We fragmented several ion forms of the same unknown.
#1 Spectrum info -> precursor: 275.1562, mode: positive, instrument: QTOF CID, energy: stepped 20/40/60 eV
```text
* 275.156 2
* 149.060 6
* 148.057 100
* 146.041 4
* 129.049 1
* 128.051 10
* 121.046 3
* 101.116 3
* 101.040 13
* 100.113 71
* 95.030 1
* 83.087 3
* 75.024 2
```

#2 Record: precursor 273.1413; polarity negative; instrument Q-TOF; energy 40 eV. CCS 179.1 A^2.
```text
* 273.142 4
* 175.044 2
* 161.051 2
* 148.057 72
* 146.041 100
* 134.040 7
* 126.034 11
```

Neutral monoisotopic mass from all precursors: 274.1489 from 275.1562 as [M+H]+; 274.1486 from 273.1413 as [M-H]-.
1. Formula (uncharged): C16H19FN2O
2. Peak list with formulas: from the [M-H]- precursor, 148.057 C9H7FN-; 146.041 C9H5FN-; 134.040 C8H5FN-; 126.034 C9H4N-
3. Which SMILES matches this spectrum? CC(C)C1(NC(=O)Cc2c[nH]c3cc(F)ccc23)CC1
